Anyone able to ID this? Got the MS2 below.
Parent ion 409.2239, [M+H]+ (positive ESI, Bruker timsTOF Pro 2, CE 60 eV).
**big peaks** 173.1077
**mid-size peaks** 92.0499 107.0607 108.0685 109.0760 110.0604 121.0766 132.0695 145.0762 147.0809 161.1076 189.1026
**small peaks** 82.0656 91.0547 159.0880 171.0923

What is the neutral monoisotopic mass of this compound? 408.2161. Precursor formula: C23H29N4O3+. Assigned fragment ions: 173.1077 C11H13N2+; 147.0809 C10H11O+; 110.0604 C6H8NO+; 107.0607 C6H7N2+; 92.0499 C6H6N+. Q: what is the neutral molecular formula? C23H28N4O3. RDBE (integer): 12. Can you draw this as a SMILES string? COc1ccc2c(c1)C(C(=O)NCc1cccnc1N1CCC(C(N)=O)CC1)CC2.
